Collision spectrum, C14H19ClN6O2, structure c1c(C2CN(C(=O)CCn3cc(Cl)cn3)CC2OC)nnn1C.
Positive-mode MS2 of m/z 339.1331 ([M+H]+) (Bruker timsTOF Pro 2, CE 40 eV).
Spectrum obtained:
**High (over 30%)** 108.069 [C6H8N2+] 157.017 [C6H6ClN2O+] 183.125 [C8H15N4O+]
**Mid (5 to 30%)** 94.066 [C6H8N+] 123.092 124.076 [C7H10NO+] 126.092 [C7H12NO+] 151.098 [C7H11N4+]
